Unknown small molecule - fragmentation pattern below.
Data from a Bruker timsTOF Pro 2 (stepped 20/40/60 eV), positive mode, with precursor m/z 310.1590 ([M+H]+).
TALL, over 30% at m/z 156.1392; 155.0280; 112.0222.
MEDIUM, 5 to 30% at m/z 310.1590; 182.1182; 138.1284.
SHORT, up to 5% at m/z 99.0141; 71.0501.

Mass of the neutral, [M+H]+ basis: 310.1590 - 1.0073 = 309.1517 Da
Mass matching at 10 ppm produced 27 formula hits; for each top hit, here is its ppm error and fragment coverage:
C12H24FN3O3S -1.7 ppm, 62%
C15H23N3O2S +2.0 ppm, 99%
C14H25ClFNO3 +3.3 ppm, 78%
C13H28NO3PS -3.3 ppm, 62%
For C15H23N3O2S, m/z 112.0222 corresponds to C5H6NS+; C14H25ClFNO3 offers no such fragment.
Assigned: C15H23N3O2S; ppm error +2.0; rings + double bonds 6.
The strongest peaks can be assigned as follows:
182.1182 C10H16NO2+, loss of C5H8N2S
156.1392 C9H18NO+, loss of C6H6N2OS
155.0280 C6H7N2OS+, loss of C9H17NO
138.1284 C9H16N+, loss of C6H8N2O2S
112.0222 C5H6NS+, loss of C10H18N2O2
Rough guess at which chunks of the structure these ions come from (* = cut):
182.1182 *C(=O)N1CCC(C2CCCO2)CC1
156.1392 *N1CCC(C2CCCO2)CC1
155.0280 *C(=O)NCCc1nccs1
112.0222 *CCc1nccs1
The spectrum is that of 4-(oxolan-2-yl)-N-[2-(1,3-thiazol-2-yl)ethyl]piperidine-1-carboxamide, C15H23N3O2S, SMILES c1(CCNC(=O)N2CCC(C3CCCO3)CC2)nccs1.
